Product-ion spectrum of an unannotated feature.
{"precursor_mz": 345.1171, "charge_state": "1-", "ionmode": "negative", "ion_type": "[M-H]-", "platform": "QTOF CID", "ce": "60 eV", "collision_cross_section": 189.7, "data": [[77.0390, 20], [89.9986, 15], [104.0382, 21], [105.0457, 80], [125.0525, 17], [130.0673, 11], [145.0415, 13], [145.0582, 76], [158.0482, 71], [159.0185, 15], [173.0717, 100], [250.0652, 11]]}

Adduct [M-H]- -> M = 345.1171 + 1.0073 = 346.1244 Da
Taking C17H16F2N4O2 from the 82 candidates at 10 ppm (+0.7 ppm error, RDBE 11).
Formulas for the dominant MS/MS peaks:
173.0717 C10H9N2O-, loss of C7H6F2N2O
159.0185 C8H3N2O2-, loss of C9H12F2N2
158.0482 C9H6N2O-, loss of C8H9F2N2O
145.0582 C6H7F2N2-, loss of C11H8N2O2
125.0525 C6H6FN2-, loss of C11H9FN2O2
105.0457 C6H5N2-, loss of C11H10F2N2O2
104.0382 C6H4N2-, loss of C11H11F2N2O2
89.9986 C5NO-, loss of C12H15F2N3O
Interpreted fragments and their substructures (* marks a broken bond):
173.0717 *Nc1ccc2nc(C3CC3)oc2c1
159.0185 *C(=O)Nc1ccc2nc(*)oc2c1
145.0582 *c1cn(CC(F)F)nc1C
Pretty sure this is C(C(F)F)n1cc(C(=O)Nc2ccc3nc(C4CC4)oc3c2)c(C)n1 - formula checks out as C17H16F2N4O2.
